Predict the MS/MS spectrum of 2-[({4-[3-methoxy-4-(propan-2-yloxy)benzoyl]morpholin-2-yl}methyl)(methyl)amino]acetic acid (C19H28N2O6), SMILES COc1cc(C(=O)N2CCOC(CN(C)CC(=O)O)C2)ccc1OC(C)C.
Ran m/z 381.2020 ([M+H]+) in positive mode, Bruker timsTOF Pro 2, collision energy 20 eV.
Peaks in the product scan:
ion 151.0398: 32
ion 193.0866: 100
ion 292.1553: 9
ion 381.2028: 86
